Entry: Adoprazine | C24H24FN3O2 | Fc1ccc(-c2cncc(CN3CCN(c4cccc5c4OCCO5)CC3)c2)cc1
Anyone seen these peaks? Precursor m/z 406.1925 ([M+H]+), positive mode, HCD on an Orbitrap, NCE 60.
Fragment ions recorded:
164.071:5[C9H10NO2+] 178.086:100[C10H12NO2+] 185.064:2[C12H8FN+] 186.072:6[C12H9FN+] 188.087:10[C12H11FN+]
